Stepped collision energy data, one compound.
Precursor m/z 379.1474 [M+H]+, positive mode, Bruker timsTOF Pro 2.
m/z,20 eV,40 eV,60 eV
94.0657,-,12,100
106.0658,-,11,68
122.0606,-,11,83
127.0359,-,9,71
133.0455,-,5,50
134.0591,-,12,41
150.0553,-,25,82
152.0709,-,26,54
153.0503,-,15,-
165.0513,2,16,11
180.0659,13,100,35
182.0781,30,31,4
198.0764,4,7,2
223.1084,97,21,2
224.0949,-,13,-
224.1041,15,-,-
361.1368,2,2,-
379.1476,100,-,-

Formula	C19H20F2N2O4
Name	2-(3,4-difluorophenyl)-4-[2-(oxan-4-yl)-1,3-oxazole-4-carbonyl]morpholine
Smiles	O=C(c1coc(C2CCOCC2)n1)N1CCOC(c2ccc(F)c(F)c2)C1
